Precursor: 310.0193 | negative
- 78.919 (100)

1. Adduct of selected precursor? [M-H]-
2. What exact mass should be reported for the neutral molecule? 311.0269
3. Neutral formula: C12H14BrN3O2
4. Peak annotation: 78.919 Br-
5. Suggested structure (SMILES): CCCc1cc(C(=O)NCc2ccc(Br)o2)[nH]n1
6. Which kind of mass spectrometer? Bruker timsTOF Pro 2
7. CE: 60 eV
8. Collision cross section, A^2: 170.7
